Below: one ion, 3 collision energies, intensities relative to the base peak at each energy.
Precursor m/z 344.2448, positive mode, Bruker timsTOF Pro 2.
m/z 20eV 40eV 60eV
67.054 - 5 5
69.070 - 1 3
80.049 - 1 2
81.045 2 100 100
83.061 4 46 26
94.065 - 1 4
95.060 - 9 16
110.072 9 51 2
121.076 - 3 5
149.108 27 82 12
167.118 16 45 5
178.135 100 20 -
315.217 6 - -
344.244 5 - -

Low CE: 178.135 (C10H16N3+) most intense. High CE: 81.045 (C4H5N2+) most intense.
Which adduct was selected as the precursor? [M+H]+
Predicted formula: C19H29N5O
Molecular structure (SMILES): Cn1cc(C2OCCCC2CNCc2ccnn2C2CCCC2)cn1
